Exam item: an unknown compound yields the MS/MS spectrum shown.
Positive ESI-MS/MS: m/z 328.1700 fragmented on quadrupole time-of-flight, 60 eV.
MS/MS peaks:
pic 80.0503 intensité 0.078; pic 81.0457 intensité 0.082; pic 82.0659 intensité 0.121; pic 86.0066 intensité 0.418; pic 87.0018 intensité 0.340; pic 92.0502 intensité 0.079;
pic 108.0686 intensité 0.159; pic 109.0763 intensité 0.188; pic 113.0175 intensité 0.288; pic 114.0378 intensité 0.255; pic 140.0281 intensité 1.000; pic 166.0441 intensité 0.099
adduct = [M+H]+
formula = C15H25N3O3S
smiles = COCCc1nsc(N2CCC(OCC3CCCO3)CC2)n1
